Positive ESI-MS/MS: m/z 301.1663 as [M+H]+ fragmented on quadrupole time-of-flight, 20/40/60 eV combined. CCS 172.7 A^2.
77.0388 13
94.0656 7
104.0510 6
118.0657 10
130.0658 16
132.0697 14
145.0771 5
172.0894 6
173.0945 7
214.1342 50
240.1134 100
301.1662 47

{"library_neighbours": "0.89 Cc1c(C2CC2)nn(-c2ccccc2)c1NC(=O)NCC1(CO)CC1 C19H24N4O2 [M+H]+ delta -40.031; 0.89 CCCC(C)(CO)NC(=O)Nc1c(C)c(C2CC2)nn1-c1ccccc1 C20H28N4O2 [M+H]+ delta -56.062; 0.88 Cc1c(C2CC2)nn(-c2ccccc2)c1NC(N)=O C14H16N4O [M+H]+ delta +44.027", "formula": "C16H20N4O2", "precursor_ion": "C16H21N4O2+", "fragments": "240.1134 C14H14N3O+; 214.1342 C13H16N3+; 172.0894 C10H10N3+; 104.0510 C7H6N+; 77.0388 C6H5+", "smiles": "Cc1c(C2CC2)nn(-c2ccccc2)c1NC(=O)NCCO"}
